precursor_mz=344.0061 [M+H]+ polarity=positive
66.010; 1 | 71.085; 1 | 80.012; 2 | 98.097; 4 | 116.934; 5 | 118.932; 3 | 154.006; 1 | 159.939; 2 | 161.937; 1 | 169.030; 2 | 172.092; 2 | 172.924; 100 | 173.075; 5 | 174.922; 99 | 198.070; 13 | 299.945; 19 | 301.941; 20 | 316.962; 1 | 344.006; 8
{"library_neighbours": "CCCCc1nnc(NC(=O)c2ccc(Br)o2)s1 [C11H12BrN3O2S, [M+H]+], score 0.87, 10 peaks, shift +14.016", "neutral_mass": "342.9990", "formula": "C12H14BrN3O2S", "name": "5-bromo-N-[5-(pentan-3-yl)-1,3,4-thiadiazol-2-yl]furan-2-carboxamide", "smiles": "CCC(CC)c1nnc(NC(=O)c2ccc(Br)o2)s1", "instrument": "Bruker timsTOF Pro 2", "collision_energy": "40 eV", "ccs": "171.8"}
